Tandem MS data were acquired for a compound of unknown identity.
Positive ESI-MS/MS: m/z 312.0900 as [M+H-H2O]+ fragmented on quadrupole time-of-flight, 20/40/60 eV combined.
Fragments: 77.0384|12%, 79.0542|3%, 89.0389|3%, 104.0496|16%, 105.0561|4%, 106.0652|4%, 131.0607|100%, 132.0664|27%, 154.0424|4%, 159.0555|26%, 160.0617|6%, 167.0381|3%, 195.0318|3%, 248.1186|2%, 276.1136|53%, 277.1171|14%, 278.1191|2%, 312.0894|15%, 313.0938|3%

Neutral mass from [M+H-H2O]+: 312.0900 + 17.0033 = 329.0933 Da.
Mass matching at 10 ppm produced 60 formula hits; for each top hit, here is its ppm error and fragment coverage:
C17H16ClN3O2 +0.6 ppm, 79%
C12H13F2N5O4 -0.8 ppm, 63%
C14H17ClFN3O3 -2.9 ppm, 79%
Equal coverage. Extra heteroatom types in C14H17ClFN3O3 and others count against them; C17H16ClN3O2 stands (+0.6 ppm, RDBE 11).
The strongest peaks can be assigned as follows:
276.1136 C17H14N3O+, loss of hydrogen chloride (ClH)
159.0555 C9H7N2O+, loss of C8H8ClN
154.0424 C8H9ClN+, loss of C9H6N2O
131.0607 C8H7N2+, loss of C9H8ClNO
106.0652 C7H8N+, loss of C10H7ClN2O
104.0496 C7H6N+, loss of C10H9ClN2O
79.0542 C6H7+, loss of C11H8ClN3O
77.0384 C6H5+, loss of C11H10ClN3O; phenyl
Pretty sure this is [4-chloro-3-({[5-(2-methylphenyl)-1,3,4-oxadiazol-2-yl]methyl}amino)phenyl]methanol, C17H16ClN3O2, SMILES Cc1ccccc1-c1nnc(CNc2cc(CO)ccc2Cl)o1.
